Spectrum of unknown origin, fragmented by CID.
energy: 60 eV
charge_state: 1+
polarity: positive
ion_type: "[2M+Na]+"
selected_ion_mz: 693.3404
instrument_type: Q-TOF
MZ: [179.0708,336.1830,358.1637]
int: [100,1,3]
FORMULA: C19H21N5O
GROUPS: amide; benzene ring; pyridine; piperidine
SMILES: Cc1cc(C(=O)N2CCC(c3nncn3C)CC2)nc2ccccc12
